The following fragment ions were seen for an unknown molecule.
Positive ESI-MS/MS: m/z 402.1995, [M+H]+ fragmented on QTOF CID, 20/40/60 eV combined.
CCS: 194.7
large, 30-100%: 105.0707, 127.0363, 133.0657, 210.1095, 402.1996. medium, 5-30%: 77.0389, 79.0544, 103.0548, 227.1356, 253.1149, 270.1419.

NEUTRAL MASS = 401.1915
PRECURSOR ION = C22H26F2N3O2+
FRAGMENTS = 227.1356 C12H17F2N2+, 210.1095 C12H14F2N+, 127.0363 C7H5F2+
DIAGNOSTIC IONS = 77.0389 = phenyl
FORMULA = C22H25F2N3O2
RDBE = 11
GROUPS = tertiary amine, urea, benzene ring, piperidine, aryl fluoride
SMILES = O=C(NC1CCN(Cc2ccc(F)c(F)c2)CC1)NC1CCOc2ccccc21
NAME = 3-{1-[(3,4-difluorophenyl)methyl]piperidin-4-yl}-1-(3,4-dihydro-2H-1-benzopyran-4-yl)urea
